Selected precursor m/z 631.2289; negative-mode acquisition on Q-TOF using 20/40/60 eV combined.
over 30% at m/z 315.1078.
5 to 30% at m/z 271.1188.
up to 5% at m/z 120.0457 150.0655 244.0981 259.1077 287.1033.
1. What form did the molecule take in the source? [2M-H]-
2. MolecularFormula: C15H16N4O4
3. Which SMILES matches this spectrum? O=C(O)c1ccc(C(=O)N2CCCCC2c2nc(=O)[nH][nH]2)cc1
